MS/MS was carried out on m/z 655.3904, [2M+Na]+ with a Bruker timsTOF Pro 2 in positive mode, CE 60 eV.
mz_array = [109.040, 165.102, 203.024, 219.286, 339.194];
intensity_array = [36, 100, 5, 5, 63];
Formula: C16H24N6O
Fragments: 165.102 C9H13N2O+, 109.040 C5H5N2O+
Groups: amide, pyrrolidine, pyrazole
Smiles: Cc1nc(C2CCCN2C(=O)c2cn(CCCC)nc2C)n[nH]1
Name: 3-[(2S)-1-(1-butyl-3-methyl-1H-pyrazole-4-carbonyl)pyrrolidin-2-yl]-5-methyl-1H-1,2,4-triazole
